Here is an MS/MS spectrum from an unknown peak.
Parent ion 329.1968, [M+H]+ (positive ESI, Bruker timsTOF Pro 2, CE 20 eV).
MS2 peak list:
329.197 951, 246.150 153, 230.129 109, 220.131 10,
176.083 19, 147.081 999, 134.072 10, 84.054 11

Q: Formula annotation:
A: C18H24N4O2
Q: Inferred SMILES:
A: COC1CC(c2nncn2C)N(C(=O)c2ccc(C(C)C)cc2)C1
